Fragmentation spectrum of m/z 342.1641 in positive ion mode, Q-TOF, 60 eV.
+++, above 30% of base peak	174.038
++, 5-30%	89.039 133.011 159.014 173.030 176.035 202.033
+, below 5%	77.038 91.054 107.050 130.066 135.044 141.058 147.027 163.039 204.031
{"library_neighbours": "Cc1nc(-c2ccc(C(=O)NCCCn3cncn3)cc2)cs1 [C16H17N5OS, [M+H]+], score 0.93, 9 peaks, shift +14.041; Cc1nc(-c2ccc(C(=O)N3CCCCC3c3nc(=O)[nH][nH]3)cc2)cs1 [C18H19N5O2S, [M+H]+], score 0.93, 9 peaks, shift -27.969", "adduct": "[M+H]+", "candidate_formulas": "C19H23N3OS (+1.9 ppm), C9H24FN9S2 (-3.5 ppm), C12H28N3O4PS (+8.8 ppm); 43 CHNOPSFCl formulas within 10 ppm", "formula": "C19H23N3OS", "fragments": "202.033 C11H8NOS+, 174.038 C10H8NS+, 89.039 C7H5+", "smiles": "Cc1nc(-c2ccc(C(=O)N3CC4CCN(C)CC4C3)cc2)cs1"}
